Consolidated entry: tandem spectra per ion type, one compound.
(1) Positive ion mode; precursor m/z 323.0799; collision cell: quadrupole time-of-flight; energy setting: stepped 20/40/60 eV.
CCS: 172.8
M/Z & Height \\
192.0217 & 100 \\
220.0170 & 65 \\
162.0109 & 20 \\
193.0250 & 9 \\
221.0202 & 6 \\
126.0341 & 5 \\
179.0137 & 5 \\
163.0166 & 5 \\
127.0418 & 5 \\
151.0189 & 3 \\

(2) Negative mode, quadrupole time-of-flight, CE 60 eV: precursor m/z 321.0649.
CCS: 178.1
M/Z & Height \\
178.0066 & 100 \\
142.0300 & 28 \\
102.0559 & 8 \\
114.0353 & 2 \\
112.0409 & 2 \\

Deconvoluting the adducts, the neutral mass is 322.0726 from 323.0799 as [M+H]+, 322.0722 from 321.0649 as [M-H]-.
Formula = C15H15ClN2O4
Fragments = from the [M+H]+ precursor, 220.0170 C11H7ClNO2+, 192.0217 C10H7ClNO+, 162.0109 C9H5ClN+, 127.0418 C9H5N+, 126.0341 C9H4N+
Smiles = c1(Cl)ccc(OCC(=O)NC(CC)C(=O)O)c2ncccc12
